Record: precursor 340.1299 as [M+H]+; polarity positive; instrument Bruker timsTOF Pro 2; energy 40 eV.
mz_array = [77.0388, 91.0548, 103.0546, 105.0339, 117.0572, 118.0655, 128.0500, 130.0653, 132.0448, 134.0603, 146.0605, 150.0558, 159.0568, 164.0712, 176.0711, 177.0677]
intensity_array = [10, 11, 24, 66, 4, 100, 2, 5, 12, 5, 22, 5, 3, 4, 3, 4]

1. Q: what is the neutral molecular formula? C18H17N3O4
2. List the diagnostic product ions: 105.0339 = benzoyl; 77.0388 = phenyl
3. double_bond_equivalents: 12
4. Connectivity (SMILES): c1(COC(=O)c2ccccc2NCCO)nnc(-c2ccccc2)o1
